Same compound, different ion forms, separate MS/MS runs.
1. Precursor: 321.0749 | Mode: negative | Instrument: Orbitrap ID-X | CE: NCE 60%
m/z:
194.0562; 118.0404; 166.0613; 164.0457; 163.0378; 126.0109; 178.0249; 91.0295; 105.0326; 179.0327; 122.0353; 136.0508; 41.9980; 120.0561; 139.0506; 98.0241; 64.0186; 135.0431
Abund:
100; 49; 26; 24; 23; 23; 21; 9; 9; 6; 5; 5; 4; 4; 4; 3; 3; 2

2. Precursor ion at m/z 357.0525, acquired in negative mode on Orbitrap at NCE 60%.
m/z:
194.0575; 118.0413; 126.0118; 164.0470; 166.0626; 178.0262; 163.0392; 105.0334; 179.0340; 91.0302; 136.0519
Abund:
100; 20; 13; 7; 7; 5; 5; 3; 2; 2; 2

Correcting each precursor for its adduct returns 322.0822 from 321.0749 as [M-H]-, 322.0831 from 357.0525 as [M+Cl]-.
{"formula": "C14H15ClN4O3", "fragments": "from the [M-H]- precursor, 194.0562 C8H8N3O3-; 166.0613 C7H8N3O2-; 164.0457 C7H6N3O2-; 126.0109 C6H5ClN-; 118.0404 C6H4N3-", "smiles": "COCc1cc(=O)n(CC(=O)Nc2ccc(Cl)cc2)c(N)n1", "name": "2-[2-AMINO-4-(METHOXYMETHYL)-6-OXO-1,6-DIHYDROPYRIMIDIN-1-YL]-N-(4-CHLOROPHENYL)ACETAMIDE"}
